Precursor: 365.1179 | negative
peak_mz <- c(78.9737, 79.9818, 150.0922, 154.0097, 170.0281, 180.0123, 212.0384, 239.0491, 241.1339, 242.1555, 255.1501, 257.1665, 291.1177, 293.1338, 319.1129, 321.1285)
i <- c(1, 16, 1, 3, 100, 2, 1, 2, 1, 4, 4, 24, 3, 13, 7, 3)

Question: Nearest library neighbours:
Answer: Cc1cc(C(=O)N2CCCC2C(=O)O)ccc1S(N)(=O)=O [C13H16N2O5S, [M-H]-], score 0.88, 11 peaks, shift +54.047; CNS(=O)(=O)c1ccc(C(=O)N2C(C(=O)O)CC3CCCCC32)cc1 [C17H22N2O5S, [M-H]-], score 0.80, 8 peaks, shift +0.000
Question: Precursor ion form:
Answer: [M-H]-
Question: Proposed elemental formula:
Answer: C17H22N2O5S
Question: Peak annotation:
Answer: 319.1129 C16H19N2O3S-, 293.1338 C15H21N2O2S-, 242.1555 C16H20NO-, 170.0281 C7H8NO2S-, 79.9818 H2NO2S-
Question: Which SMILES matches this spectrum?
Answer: Cc1cc(C(=O)N2C(C(=O)O)CC3CCCCC32)ccc1S(N)(=O)=O
Question: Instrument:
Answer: Bruker timsTOF Pro 2
Question: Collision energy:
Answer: 40 eV
Question: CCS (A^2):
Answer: 180.0
